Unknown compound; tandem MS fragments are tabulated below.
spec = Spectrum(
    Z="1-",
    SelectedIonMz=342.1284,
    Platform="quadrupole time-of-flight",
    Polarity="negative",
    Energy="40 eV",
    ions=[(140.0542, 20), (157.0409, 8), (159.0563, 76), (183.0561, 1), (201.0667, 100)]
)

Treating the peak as [M-H]- leaves a neutral of 342.1284 + 1.0073 = 343.1357 Da.
Of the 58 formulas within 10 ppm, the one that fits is C18H21N3O2S (+0.7 ppm, RDBE 10).
Fragment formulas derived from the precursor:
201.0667 C11H9N2O2-, loss of C7H11NS
159.0563 C9H7N2O-, loss of C9H13NOS
157.0409 C9H5N2O-, loss of C9H15NOS
140.0542 C7H10NS-, loss of C11H10N2O2
Possible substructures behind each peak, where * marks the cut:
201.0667 *C(=O)Nc1ccc2c(c1)CCCC(=O)N2
140.0542 *c1cnc(C(C)(C)C)s1
The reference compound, CC(C)(C)c1ncc(C(=O)Nc2ccc3c(c2)CCCC(=O)N3)s1, has the formula C18H21N3O2S.
